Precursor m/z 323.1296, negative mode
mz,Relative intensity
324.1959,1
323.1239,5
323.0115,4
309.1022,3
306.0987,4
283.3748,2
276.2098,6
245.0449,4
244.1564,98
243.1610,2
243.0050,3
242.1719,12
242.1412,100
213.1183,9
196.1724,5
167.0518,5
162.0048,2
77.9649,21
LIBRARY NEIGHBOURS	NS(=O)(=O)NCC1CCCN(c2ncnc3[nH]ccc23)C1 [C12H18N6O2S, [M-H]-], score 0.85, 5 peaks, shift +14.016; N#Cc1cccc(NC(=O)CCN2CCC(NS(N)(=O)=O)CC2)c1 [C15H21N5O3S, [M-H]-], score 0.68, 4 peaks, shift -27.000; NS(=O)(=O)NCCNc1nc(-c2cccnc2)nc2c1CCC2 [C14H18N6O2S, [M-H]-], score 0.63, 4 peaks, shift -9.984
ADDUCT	[M-H]-
CANDIDATE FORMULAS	C13H20N6O2S (+0.1 ppm), C13H17F5N4 (-1.4 ppm), C8H20F4N6OS (+4.1 ppm), C14H25ClO6 (+9.0 ppm); 49 CHNOPSFCl formulas within 10 ppm
FORMULA	C13H20N6O2S
SMILES	N(CC1CCCN(c2nc(C)nc3[nH]ccc23)C1)S(N)(=O)=O
INSTRUMENT	Bruker timsTOF Pro 2
COLLISION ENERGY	20 eV
CCS	200.5
